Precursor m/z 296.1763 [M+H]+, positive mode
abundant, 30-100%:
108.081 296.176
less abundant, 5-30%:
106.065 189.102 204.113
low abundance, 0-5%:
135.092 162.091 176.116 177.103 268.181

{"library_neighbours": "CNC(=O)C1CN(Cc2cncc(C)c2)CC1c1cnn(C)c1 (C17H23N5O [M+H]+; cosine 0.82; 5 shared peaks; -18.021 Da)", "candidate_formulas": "C18H21N3O (+1.9 ppm), C8H19F2N9O (+3.3 ppm), C16H26NO2P (-3.7 ppm), C10H25N5O3S (+4.1 ppm); 16 CHNOPSFCl formulas within 10 ppm", "formula": "C18H21N3O", "smiles": "Cc1cncc(CN2CCNC(=O)C2c2ccccc2C)c1", "name": "3-(2-methylphenyl)-4-[(5-methylpyridin-3-yl)methyl]piperazin-2-one", "instrument": "Bruker timsTOF Pro 2", "collision_energy": "20 eV", "ccs": "167.9"}
